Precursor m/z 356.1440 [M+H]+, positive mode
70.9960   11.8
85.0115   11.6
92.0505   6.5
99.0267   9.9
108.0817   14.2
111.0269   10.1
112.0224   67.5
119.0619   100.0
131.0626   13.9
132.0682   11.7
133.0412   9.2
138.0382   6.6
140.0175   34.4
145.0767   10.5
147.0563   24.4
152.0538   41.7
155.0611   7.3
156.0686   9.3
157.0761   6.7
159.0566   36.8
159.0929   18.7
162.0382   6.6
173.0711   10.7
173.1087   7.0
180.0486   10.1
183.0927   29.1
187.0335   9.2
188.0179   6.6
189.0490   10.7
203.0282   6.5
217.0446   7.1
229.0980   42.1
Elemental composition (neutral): C19H21N3O2S. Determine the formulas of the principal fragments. 152.0538 C8H10NS+; 119.0619 C7H7N2+; 112.0224 C5H6NS+. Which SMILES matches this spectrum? Cc1nc(CC2CC2)sc1C(=O)N1CC(C)C(=O)Nc2ccccc21. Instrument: Bruker timsTOF Pro 2. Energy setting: 60 eV.
